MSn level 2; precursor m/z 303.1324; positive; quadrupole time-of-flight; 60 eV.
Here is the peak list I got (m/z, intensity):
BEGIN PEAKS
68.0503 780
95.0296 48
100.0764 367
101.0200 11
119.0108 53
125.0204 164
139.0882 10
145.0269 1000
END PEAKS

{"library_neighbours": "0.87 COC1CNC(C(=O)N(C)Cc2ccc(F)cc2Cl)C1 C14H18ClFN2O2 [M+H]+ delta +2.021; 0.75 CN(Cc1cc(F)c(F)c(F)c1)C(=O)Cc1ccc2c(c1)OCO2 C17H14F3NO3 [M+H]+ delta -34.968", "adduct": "[M+H]+", "formula": "C14H17F3N2O2", "fragments": "145.0269 C7H4F3+, 100.0764 C5H10NO+, 95.0296 C6H4F+, 68.0503 C4H6N+", "groups": "amide; methoxy; secondary amine; benzene ring; pyrrolidine; aryl fluoride", "smiles": "COC1CNC(C(=O)N(C)Cc2cc(F)c(F)c(F)c2)C1"}
